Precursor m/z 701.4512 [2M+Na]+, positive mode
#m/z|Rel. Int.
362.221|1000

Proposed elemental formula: C21H29N3O
Deduce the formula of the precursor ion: C42H58N6NaO2+
Formula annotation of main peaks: 362.221 C21H29N3NaO+
Which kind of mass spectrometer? Bruker timsTOF Pro 2
Which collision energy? 20 eV
Collision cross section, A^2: 265.6
